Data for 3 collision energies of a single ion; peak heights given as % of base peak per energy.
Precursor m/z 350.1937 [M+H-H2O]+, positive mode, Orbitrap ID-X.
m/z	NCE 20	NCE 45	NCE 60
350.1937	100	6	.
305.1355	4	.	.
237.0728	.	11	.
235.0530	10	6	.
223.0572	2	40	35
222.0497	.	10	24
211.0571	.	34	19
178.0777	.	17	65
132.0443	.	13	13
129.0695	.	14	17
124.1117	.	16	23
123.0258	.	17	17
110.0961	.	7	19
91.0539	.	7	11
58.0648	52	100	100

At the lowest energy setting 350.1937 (C23H28NS+) is the base peak; at the highest, 58.0648 (C3H8N+) is.
FRAGMENTS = 237.0728 C16H13S+, 223.0572 C15H11S+, 222.0497 C15H10S+, 211.0571 C14H11S+, 178.0777 C14H10+, 129.0695 C10H9+, 124.1117 C8H14N+, 123.0258 C7H7S+
FORMULA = C23H29NOS
SMILES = CN(C)CC1CCCCC1C1(O)c2ccccc2CSc2ccccc21
